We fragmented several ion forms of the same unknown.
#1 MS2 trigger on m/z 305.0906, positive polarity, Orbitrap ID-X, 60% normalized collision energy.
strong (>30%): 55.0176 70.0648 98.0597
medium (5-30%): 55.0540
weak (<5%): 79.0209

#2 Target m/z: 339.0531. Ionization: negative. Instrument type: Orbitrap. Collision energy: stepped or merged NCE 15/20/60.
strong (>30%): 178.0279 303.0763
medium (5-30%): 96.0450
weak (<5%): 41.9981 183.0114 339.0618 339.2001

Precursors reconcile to 304.0833 from 305.0906 as [M+H]+, 304.0837 from 339.0531 as [M+Cl]-.
1. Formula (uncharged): C13H12F4N2O2
2. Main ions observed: from the [M+Cl]- precursor, 303.0763 C13H11F4N2O2-, 178.0279 C7H4F4N-, 96.0450 C5H6NO-, 41.9981 CNO-
3. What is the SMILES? O=C1CCCC(C(=O)Nc2ccc(F)c(C(F)(F)F)c2)N1
